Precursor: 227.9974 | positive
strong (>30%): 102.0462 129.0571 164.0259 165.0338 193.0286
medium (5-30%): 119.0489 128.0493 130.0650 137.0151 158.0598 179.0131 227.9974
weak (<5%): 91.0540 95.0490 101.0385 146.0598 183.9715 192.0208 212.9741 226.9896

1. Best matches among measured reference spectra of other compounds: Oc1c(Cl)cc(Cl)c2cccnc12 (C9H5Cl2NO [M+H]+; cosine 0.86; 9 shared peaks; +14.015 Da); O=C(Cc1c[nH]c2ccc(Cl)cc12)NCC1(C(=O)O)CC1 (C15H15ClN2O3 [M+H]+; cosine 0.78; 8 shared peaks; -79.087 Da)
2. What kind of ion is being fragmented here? [M+H]+
3. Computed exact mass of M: 226.9905
4. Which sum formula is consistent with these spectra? C10H7Cl2NO
5. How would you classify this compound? Haloquinolines
6. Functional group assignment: phenol, benzene ring, pyridine, aryl chloride
7. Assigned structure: Cc1ccc2c(Cl)cc(Cl)c(O)c2n1
8. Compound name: Chlorquinaldol
9. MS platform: Orbitrap ID-X
10. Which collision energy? 60% (normalized)
